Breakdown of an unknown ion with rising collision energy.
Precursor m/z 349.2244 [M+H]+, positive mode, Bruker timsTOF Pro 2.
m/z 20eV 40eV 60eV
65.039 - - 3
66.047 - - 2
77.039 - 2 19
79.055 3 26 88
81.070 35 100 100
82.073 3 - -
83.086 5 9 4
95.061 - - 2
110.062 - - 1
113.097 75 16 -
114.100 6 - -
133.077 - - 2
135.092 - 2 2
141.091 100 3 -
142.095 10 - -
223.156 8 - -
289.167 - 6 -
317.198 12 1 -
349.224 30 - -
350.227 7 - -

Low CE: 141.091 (C8H13O2+) most intense. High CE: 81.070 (C6H9+) most intense.
fragments	317.198 C17H25N4O2+; 141.091 C8H13O2+; 113.097 C7H13O+; 81.070 C6H9+; 79.055 C6H7+; 77.039 C6H5+
formula	C18H28N4O3
smiles	N1(C(=O)C2(CCOC)CCC2)CC(C(=O)NC)C(c2cnn(C)c2)C1
